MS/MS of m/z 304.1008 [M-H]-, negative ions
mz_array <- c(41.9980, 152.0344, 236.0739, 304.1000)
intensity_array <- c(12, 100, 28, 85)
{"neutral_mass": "305.1086", "candidate_formulas": "C14H21F2NS2 (-0.9 ppm), C16H19NO3S (-1.6 ppm), C10H20N5O2PS (+1.8 ppm), C10H18F3NO6 (-1.8 ppm), C9H22ClFN3O3P (+3.1 ppm); 20 CHNOPSFCl formulas within 5 ppm", "formula": "C16H19NO3S", "fragments": "236.0739 C12H14NO2S-, 41.9980 CNO-", "diagnostic_ions": "41.9980 = cyanate", "groups": "amide, alcohol, furan, thiophene", "smiles": "c1(C2(C(=O)NCC(O)c3ccoc3)CCCC2)cccs1", "instrument": "Orbitrap ID-X", "collision_energy": "20% (normalized)"}
